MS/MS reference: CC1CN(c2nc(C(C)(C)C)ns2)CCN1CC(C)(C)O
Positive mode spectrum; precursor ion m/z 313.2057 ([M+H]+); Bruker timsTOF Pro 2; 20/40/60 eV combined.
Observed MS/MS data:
313.206[1000], 109.076[437], 295.195[330], 141.049[252], 224.122[143], 98.097[132], 154.098[124], 198.106[84], 184.091[83], 163.076[72], 73.011[50], 112.113[46], 88.021[45], 82.066[36], 114.038[34], 68.050[32]
